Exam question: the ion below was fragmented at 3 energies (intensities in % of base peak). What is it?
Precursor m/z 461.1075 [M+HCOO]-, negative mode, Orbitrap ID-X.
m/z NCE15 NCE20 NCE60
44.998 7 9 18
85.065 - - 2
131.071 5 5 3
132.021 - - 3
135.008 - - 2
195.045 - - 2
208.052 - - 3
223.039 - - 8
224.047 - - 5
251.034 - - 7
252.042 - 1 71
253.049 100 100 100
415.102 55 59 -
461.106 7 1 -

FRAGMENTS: 415.102 C21H19O9-; 253.049 C15H9O4-; 252.042 C15H8O4-; 44.998 CHO2-
FORMULA: C21H20O9
CLASS: Isoflavonoids / Isoflavonoid O-glycosides
NP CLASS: Shikimates and Phenylpropanoids / Isoflavonoids
SMILES: C1(Oc2ccc3c(=O)c(-c4ccc(O)cc4)coc3c2)OC(CO)C(O)C(O)C1O
NAME: Daidzin
